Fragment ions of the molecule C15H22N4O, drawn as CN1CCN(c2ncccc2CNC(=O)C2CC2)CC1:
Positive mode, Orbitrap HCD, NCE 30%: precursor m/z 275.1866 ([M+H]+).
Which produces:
m/z=178.1339, intensity=100, annotation=C10H16N3+
m/z=190.1338, intensity=81, annotation=C11H16N3+
m/z=121.0759, intensity=60, annotation=C7H9N2+
m/z=133.0759, intensity=43, annotation=C8H9N2+
m/z=82.0650, intensity=33, annotation=C5H8N+
m/z=109.0759, intensity=26, annotation=C6H9N2+
m/z=275.1870, intensity=22, annotation=C15H23N4O+
m/z=218.1290, intensity=13, annotation=C12H16N3O+
m/z=69.0333, intensity=11, annotation=C4H5O+
m/z=159.0917, intensity=7, annotation=C10H11N2+
m/z=70.0650, intensity=7, annotation=C4H8N+
m/z=175.1105, intensity=7
m/z=147.0916, intensity=5, annotation=C9H11N2+
m/z=98.0598, intensity=2, annotation=C5H8NO+
m/z=98.0839, intensity=2, annotation=C5H10N2+
